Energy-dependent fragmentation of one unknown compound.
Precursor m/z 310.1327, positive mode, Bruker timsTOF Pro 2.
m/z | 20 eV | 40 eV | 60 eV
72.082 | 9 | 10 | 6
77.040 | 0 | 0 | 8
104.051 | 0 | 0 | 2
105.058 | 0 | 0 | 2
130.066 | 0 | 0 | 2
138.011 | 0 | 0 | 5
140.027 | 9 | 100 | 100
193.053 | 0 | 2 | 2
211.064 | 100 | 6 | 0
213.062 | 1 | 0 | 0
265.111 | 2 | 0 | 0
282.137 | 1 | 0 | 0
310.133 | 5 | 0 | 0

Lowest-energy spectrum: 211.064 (C10H12ClN2O+) on top. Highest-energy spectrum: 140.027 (C7H7ClN+) on top.
{"adduct": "[M+H]+", "formula": "C15H20ClN3O2", "smiles": "CC(C)C(N)C(=O)NC1CCN(c2ccccc2Cl)C1=O"}
